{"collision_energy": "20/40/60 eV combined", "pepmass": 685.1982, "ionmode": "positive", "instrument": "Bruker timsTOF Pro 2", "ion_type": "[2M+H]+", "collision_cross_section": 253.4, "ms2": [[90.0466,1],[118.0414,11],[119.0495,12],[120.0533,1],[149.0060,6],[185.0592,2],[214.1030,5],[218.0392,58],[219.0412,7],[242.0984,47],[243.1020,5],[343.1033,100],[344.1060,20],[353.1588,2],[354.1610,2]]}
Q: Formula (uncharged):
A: C17H15FN4OS
Q: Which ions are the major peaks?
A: 214.1030 C14H13FN+; 149.0060 C8H5OS+; 119.0495 C8H7O+
Q: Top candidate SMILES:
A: Cc1ccc(NC(=O)c2ccc(CSc3nnc[nH]3)cc2)c(F)c1
